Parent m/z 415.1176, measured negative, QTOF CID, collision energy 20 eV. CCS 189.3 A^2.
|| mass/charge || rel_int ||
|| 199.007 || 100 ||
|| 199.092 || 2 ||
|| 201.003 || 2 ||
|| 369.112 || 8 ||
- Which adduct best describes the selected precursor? [M+HCOO]-
- Which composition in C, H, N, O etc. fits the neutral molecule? C16H22N2O6S
- Sum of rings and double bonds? 7
- Output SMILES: C(CC(=O)NCC(=O)NC(C)C)S(=O)(=O)c1ccc2c(c1)OCCO2
